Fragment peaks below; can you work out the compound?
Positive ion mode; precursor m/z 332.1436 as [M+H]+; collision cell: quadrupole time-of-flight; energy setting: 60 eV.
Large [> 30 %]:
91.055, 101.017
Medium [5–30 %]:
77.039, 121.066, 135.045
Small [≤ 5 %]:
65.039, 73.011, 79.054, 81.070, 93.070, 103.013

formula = C17H21N3O2S
smiles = COc1ccccc1C1(CNC(=O)c2snnc2C)CCCC1
